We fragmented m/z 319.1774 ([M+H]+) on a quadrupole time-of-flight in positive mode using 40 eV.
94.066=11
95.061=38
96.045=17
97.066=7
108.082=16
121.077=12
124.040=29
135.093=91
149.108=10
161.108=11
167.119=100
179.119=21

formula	C16H22N4O3
fragments	167.119 C9H15N2O+; 135.093 C8H11N2+; 95.061 C5H7N2+
smiles	Cc1nc(C)c(C(=O)NCC2CCCOC2c2cnn(C)c2)o1
